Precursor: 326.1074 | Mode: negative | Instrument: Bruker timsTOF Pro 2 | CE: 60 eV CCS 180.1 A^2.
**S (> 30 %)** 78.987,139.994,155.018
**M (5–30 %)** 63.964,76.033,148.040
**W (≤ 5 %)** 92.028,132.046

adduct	[M-H]-
formula	C15H21NO5S
smiles	CC(C)(C)CN(CC(=O)O)C(=O)c1ccc(S(C)(=O)=O)cc1
